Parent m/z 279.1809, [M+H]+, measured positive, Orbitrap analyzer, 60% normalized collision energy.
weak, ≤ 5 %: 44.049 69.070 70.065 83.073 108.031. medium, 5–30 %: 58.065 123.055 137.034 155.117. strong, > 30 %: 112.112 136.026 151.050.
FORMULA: C14H22N4O2
FRAGMENTS: 155.117 C8H15N2O+; 151.050 C7H7N2O2+; 137.034 C6H5N2O2+; 136.026 C6H4N2O2+; 123.055 C6H7N2O+; 112.112 C7H14N+; 69.070 C5H9+; 58.065 C3H8N+
SMILES: c1(OC)ccc(NC(=O)NCC2CCN(C)CC2)cn1
